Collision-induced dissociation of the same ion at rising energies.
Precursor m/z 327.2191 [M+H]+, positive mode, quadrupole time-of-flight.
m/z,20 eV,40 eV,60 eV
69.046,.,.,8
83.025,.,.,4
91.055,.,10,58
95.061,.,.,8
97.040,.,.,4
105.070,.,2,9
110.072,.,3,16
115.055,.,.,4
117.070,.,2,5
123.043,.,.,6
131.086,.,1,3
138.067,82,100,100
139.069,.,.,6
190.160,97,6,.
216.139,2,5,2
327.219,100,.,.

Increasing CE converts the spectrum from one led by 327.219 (C19H27N4O+) to one led by 138.067 (C6H8N3O+).
What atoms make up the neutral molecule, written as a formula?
C19H26N4O
Proposed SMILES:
c1ccc(C2CN(C(=O)Nc3c(C)cnn3C)CCC2(C)C)cc1
